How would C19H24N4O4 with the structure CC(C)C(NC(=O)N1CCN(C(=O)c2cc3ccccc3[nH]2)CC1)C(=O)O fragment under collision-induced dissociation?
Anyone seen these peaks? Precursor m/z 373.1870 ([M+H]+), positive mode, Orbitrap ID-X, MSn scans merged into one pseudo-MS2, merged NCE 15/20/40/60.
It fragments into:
144.0442 (100%)
113.0708 (74%)
87.0915 (64%)
212.1395 (62%)
184.1444 (37%)
230.1288 (30%)
70.0650 (28%)
89.0384 (22%)
116.0493 (16%)
71.0602 (14%)
85.0759 (14%)
327.1817 (13%)
373.1875 (9%)
70.0286 (7%)
42.0338 (7%)
72.0806 (5%)
355.1765 (4%)
56.0494 (4%)
228.1345 (4%)
68.0493 (3%)
